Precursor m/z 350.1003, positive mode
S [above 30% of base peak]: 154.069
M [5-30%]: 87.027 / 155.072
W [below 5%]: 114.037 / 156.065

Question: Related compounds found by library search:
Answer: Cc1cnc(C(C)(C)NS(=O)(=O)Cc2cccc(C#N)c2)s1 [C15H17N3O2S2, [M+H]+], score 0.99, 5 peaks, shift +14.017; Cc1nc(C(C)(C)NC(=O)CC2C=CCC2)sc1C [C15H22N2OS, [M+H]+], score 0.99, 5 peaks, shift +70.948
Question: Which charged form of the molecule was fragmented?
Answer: [M+H]+
Question: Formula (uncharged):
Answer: C16H19N3O2S2
Question: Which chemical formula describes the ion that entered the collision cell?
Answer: C16H20N3O2S2+
Question: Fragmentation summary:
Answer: 154.069 C8H12NS+
Question: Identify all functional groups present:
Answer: nitrile, sulfonamide, benzene ring, thiazole
Question: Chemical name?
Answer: 1-(3-cyanophenyl)-N-[2-(4,5-dimethyl-1,3-thiazol-2-yl)propan-2-yl]methanesulfonamide
Question: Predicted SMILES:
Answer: Cc1nc(C(C)(C)NS(=O)(=O)Cc2cccc(C#N)c2)sc1C
Question: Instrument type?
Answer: Bruker timsTOF Pro 2
Question: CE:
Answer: 40 eV
Question: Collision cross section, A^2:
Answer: 175.5
